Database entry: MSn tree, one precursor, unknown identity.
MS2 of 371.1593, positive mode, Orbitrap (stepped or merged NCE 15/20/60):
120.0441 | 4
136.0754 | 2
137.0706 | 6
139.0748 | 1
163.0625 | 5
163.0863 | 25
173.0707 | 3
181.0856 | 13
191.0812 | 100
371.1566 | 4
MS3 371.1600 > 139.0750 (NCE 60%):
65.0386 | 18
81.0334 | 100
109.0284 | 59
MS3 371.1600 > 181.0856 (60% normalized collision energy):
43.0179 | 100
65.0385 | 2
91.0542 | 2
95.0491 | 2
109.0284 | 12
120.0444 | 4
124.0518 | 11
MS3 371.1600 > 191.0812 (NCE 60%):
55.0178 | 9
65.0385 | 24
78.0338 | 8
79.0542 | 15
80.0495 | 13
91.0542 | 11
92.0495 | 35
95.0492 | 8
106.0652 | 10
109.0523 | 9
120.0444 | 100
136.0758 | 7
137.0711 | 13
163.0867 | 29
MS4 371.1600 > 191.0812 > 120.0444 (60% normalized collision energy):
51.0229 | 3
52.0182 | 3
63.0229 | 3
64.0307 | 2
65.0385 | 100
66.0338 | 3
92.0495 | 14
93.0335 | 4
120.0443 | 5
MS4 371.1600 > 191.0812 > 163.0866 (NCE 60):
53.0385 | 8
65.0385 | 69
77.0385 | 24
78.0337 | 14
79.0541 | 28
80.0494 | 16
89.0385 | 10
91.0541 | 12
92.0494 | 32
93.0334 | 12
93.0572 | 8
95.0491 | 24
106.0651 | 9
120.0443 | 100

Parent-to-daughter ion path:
C20H23N2O5+ -(C12H12N2O3)-> C8H11O2+
C20H23N2O5+ -(C10H10N2O2)-> C10H13O3+
C20H23N2O5+ -(C10H12O3)-> C10H11N2O2+ -(C3H5NO)-> C7H6NO+
C20H23N2O5+ -(C10H12O3)-> C10H11N2O2+ -(CO)-> C9H11N2O+
{"adduct": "[M+H]+", "formula": "C20H22N2O5", "smiles": "COc1ccc(C(=O)CCNc2ccc3c(c2)OC(C)C(=O)N3)cc1OC"}
